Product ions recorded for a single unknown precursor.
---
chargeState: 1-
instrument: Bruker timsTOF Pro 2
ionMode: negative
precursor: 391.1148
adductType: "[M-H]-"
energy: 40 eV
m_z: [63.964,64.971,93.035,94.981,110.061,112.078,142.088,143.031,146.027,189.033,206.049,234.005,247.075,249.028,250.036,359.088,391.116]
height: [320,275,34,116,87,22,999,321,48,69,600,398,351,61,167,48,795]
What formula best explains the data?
C16H22F2N2O5S
Structure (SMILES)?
COC(=O)C1CCN(S(=O)(=O)NC(C)c2ccc(OC(F)F)cc2)CC1
